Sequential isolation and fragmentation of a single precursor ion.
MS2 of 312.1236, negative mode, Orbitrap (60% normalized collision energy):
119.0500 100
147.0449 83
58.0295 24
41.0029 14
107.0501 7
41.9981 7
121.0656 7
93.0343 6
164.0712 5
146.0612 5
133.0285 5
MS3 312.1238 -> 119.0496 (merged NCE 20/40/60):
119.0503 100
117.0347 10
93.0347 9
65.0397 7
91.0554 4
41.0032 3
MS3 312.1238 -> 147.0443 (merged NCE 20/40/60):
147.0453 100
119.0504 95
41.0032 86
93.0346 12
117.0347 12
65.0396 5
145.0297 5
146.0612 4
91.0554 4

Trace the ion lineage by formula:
C18H18NO4- -(C10H11NO3)-> C8H7O-
C18H18NO4- -(C9H11NO2)-> C9H7O2-
Adduct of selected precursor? [M-H]-
What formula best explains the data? C18H19NO4
Elucidated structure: O=C(NCCc1ccc2c(c1)OCO2)c1ccccc1CCO
Best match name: N-[2-(1,3-benzodioxol-5-yl)ethyl]-2-(2-hydroxyethyl)benzamide
